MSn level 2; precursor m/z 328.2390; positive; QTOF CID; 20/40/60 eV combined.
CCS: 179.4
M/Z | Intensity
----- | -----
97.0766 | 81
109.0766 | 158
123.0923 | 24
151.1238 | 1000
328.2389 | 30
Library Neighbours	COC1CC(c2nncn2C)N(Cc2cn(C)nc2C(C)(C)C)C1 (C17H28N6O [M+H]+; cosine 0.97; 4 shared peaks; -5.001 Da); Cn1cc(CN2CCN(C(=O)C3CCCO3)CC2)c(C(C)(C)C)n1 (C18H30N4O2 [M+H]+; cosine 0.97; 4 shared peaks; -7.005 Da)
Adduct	[M+H]+
Candidate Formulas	C20H29N3O (+2.0 ppm), C10H27F2N9O (+3.2 ppm), C10H30FN9S (-3.6 ppm), C13H26FN9 (+6.7 ppm), C17H33N3OS (-8.3 ppm); 11 CHNOPSFCl formulas within 10 ppm
Formula	C20H29N3O
Fragments	151.1238 C9H15N2+; 97.0766 C5H9N2+
Smiles	COc1cccc2c1CCN(Cc1cn(C)nc1C(C)(C)C)CC2
